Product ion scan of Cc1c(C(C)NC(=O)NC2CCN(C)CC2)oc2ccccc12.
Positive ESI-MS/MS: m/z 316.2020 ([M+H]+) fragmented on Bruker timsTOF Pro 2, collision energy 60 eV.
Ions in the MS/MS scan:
91.054 (100, C7H7+), 98.097 (41, C6H12N+), 115.055 (35, C9H7+), 116.062 (37, C9H8+), 131.050 (65, C9H7O+), 131.086 (38, C10H11+), 144.057 (57), 159.081 (78, C11H11O+)
CCS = 176.3
